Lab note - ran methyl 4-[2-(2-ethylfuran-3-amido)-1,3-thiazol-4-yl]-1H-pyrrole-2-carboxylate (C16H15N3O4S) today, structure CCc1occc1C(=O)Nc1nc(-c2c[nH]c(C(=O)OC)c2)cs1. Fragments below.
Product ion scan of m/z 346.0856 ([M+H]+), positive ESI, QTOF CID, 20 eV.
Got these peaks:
Strong [>30%]: m/z 346.086,314.060,123.045
Medium [5-30%]: m/z 328.077
Weak [<5%]: m/z 224.050
